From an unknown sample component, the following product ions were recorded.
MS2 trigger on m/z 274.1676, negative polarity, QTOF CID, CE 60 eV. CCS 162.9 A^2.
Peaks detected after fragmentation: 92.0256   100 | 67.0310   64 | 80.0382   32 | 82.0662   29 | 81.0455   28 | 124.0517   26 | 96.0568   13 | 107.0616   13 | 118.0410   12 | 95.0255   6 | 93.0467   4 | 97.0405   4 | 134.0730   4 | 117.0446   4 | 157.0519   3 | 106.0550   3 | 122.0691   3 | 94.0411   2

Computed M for [M-H]-: 274.1676 + 1.0073 = 275.1749
Against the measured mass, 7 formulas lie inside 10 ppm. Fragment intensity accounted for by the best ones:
C14H21N5O +1.0 ppm, 99%
C11H22FN5O2 -3.2 ppm, 65%
C12H26N3O2P -5.0 ppm, 64%
Fragment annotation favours C14H21N5O, with a +1.0 ppm error and RDBE of 7.
Reading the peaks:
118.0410 C6H4N3-, loss of C8H16N2O
107.0616 C6H7N2-, loss of C8H13N3O
96.0568 C4H6N3-, loss of C10H14N2O
95.0255 C4H3N2O-, loss of C10H17N3
93.0467 C5H5N2-, loss of C9H15N3O
82.0662 C5H8N-, loss of C9H12N4O
81.0455 C4H5N2-, loss of C10H15N3O
80.0382 C4H4N2-, loss of C10H16N3O
67.0310 C3H3N2-, loss of C11H17N3O
Candidate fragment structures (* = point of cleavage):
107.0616 *c1ccnn1C(C)C
96.0568 *NCc1ncc[nH]1
81.0455 *Cc1ncc[nH]1
80.0382 *Cc1ncc[nH]1
The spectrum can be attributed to (2S,3S)-N-[(1H-imidazol-2-yl)methyl]-2-[1-(propan-2-yl)-1H-pyrazol-5-yl]oxolan-3-amine, C14H21N5O, CC(C)n1nccc1C1OCCC1NCc1ncc[nH]1.
